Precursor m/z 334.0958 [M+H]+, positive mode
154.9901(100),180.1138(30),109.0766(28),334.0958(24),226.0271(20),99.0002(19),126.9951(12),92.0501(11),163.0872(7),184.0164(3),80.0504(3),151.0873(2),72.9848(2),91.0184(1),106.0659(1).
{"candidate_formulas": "C16H16ClN3O3 (+1.5 ppm), C15H16N3O4P (+2.0 ppm), C14H12FN5O4 (+3.6 ppm), C14H13ClFN7 (-5.9 ppm); 73 CHNOPSFCl formulas within 10 ppm", "formula": "C16H16ClN3O3", "smiles": "O=C(CCNC(=O)c1ccc(O)c(Cl)c1)NCc1cccnc1", "instrument": "Bruker timsTOF Pro 2", "collision_energy": "stepped 20/40/60 eV", "ccs": "173.1"}
